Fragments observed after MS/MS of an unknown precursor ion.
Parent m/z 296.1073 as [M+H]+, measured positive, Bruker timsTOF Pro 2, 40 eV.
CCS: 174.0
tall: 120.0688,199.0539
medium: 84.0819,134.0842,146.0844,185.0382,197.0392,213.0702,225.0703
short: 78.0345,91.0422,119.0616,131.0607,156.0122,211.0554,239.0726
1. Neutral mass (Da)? 295.0991
2. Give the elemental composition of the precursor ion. C13H18N3O3S+
3. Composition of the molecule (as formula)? C13H17N3O3S
4. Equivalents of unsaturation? 7
5. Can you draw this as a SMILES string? CS(=O)(=O)c1ccc(N2CCN(C3CC3)C(=O)C2)nc1
